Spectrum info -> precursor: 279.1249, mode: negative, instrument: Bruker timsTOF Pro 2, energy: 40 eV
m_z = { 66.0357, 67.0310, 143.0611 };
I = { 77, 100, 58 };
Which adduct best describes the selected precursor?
[M-H]-
Neutral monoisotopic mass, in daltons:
280.1324
Which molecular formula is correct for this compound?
C16H16N4O
Deduce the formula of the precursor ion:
C16H15N4O-
Which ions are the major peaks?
143.0611 C9H7N2-, 67.0310 C3H3N2-, 66.0357 C4H4N-
What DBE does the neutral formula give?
11
In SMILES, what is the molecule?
O=C(NCCn1cccc1)c1cccc(-n2cccn2)c1
Name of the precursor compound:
3-(1H-pyrazol-1-yl)-N-[2-(1H-pyrrol-1-yl)ethyl]benzamide
